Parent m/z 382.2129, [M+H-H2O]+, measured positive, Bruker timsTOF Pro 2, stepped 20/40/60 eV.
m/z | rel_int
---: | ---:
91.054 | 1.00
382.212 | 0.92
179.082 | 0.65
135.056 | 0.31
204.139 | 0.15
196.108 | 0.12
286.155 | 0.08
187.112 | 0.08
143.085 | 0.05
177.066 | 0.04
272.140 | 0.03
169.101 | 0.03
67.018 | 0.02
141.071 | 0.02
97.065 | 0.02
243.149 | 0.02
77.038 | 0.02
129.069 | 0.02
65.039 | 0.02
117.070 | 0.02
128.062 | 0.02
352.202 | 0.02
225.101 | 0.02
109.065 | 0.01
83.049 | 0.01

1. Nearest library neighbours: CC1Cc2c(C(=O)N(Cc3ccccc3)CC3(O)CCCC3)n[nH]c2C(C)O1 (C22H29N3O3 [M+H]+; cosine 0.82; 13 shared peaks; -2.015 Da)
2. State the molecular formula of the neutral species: C22H29N3O4
3. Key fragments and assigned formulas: 179.082 C9H11N2O2+, 135.056 C7H7N2O+, 91.054 C7H7+
4. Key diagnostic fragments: 91.054 = benzyl/tropylium
5. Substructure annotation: amide, alcohol, benzene ring, pyrazole
6. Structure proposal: C1(O)(CN(Cc2ccccc2)C(=O)c2n[nH]c3c2CC(C)OC3C)CCOCC1
